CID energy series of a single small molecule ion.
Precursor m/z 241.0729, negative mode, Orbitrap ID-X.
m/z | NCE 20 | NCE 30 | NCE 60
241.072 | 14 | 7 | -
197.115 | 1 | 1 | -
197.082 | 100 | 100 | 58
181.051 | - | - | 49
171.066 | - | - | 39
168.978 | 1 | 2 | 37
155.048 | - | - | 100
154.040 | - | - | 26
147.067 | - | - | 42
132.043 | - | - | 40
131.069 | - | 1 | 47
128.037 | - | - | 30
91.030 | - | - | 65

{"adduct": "[M-H]-", "fragments": "197.082 C11H9N4-; 181.051 C10H5N4-; 128.037 C8H4N2-", "formula": "C12H10N4O2", "smiles": "Cn1cc(-c2cn3ccc(C(=O)O)cc3n2)cn1", "name": "2-(1-methyl-1H-pyrazol-4-yl)imidazo[1,2-a]pyridine-7-carboxylic acid"}
